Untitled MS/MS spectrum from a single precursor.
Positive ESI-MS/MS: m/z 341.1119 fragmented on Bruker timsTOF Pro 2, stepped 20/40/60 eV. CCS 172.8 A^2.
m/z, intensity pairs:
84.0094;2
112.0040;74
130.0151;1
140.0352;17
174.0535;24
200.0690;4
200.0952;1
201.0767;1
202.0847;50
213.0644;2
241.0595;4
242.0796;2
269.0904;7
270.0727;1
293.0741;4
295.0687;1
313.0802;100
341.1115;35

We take [M+H]+, so the intact neutral weighs 341.1119 - 1.0073 = 340.1046 Da.
Mass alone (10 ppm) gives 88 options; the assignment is C16H15F3N2O3, error +3.4 ppm, RDBE 9.
Taking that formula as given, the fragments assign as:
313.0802 C14H12F3N2O3+, loss of ethylene (C2H4)
269.0904 C13H12F3N2O+, loss of C3H4O2
202.0847 C10H11F3N+, loss of C6H5NO3
200.0690 C10H9F3N+, loss of C6H7NO3
174.0535 C8H7F3N+, loss of C8H9NO3
140.0352 C6H6NO3+, loss of C10H10F3N
112.0040 C4H2NO3+, loss of C12H14F3N
Cleavage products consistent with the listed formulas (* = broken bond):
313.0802 *Oc1nc(C(=O)N2CCCc3c2cccc3C(F)(F)F)co1
202.0847 *N1CCCc2c1cccc2C(F)(F)F
200.0690 *N1CCCc2c1cccc2C(F)(F)F
140.0352 *C(=O)c1coc(OCC)n1
Verdict: CCOc1nc(C(=O)N2CCCc3c2cccc3C(F)(F)F)co1 (formula C16H15F3N2O3).
